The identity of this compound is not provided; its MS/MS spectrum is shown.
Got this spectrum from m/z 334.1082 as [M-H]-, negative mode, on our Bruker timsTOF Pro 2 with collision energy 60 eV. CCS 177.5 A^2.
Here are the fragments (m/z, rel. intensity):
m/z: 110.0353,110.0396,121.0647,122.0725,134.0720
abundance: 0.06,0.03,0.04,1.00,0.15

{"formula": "C15H18ClN5O2", "smiles": "Cc1nnc(C2OCCC2CNC(=O)c2cncc(Cl)c2C)[nH]1"}
